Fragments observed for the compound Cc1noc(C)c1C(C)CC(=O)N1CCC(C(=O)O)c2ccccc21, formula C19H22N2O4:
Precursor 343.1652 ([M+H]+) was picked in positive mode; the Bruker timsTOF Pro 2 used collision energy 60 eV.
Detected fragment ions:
<peaks>
#1 77.0392 [5%] [C6H5+]
#2 82.0657 [100%] [C5H8N+]
#3 105.0698 [5%] [C8H9+]
#4 115.0561 [14%] [C9H7+]
#5 117.0582 [15%] [C8H7N+]
#6 124.0765 [16%] [C7H10NO+]
#7 128.0502 [6%] [C9H6N+]
#8 130.0671 [20%] [C9H8N+]
#9 131.0696 [12%]
#10 132.0818 [84%] [C9H10N+]
#11 134.0598 [4%] [C8H8NO+]
#12 158.0620 [5%] [C10H8NO+]
</peaks>
Collision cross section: 173.7
